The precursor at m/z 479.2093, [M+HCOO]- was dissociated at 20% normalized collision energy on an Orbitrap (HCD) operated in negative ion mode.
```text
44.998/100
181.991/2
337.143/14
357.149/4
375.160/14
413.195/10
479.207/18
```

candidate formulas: C24H31FO6 (+1.5 ppm), C12H35ClN10OS2 (-3.3 ppm), C15H31ClN10OS (+4.5 ppm); 73 CHNOPSFCl formulas within 5 ppm
formula: C24H31FO6
precursor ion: C25H32FO8-
fragments: 413.195 C24H29O6-; 337.143 C21H21O4-
smiles: CC1(C)OC2CC3C4CCC5=CC(=O)C=CC5(C)C4(F)C(O)CC3(C)C2(C(=O)CO)O1
name: Triamcinolone acetonide
